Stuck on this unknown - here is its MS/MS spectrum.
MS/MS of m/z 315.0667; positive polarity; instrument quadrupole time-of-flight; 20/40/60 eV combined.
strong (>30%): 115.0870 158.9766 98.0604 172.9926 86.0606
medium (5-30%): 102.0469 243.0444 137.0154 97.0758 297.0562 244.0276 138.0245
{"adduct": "[M+H]+", "neutral_mass": "314.0589", "fragments": "172.9926 C8H7Cl2+; 158.9766 C7H5Cl2+; 115.0870 C5H11N2O+; 98.0604 C5H8NO+; 86.0606 C4H8NO+", "formula": "C14H16Cl2N2O2", "rdbe": "7", "smiles": "O=C1CCN(C(=O)CCc2ccc(Cl)cc2Cl)CCN1", "name": "1-[3-(2,4-dichlorophenyl)propanoyl]-1,4-diazepan-5-one"}
